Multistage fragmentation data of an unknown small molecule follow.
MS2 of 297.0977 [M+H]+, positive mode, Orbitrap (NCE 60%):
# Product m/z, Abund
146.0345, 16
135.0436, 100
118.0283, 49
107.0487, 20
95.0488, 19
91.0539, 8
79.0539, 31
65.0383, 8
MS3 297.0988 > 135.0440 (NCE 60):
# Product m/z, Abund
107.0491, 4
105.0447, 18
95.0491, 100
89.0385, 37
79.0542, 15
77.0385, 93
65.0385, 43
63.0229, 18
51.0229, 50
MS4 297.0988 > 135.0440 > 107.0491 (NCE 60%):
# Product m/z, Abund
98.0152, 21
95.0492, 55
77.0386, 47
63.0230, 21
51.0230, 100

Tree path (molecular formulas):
C15H13N4O3+ -(C7H6N4O)-> C8H7O2+ -(CO)-> C7H7O+
Which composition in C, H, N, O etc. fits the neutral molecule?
C15H12N4O3
SMILES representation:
O=C(O)c1cccc(CNC(=O)c2ccc3n[nH]nc3c2)c1
